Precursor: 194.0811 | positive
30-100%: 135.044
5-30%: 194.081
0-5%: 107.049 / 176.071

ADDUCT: [M+H]+
FORMULA: C10H11NO3
SMILES: CC(=O)NCc1ccc(C(=O)O)cc1
NAME: 4-(acetamidomethyl)benzoic acid
INSTRUMENT: Orbitrap ID-X
COLLISION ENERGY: NCE 20%
